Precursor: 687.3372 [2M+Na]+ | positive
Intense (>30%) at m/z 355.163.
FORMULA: C18H24N2O4
FRAGMENTS: 355.163 C18H24N2NaO4+
INSTRUMENT: Bruker timsTOF Pro 2
COLLISION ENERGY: stepped 20/40/60 eV
CCS: 257.6
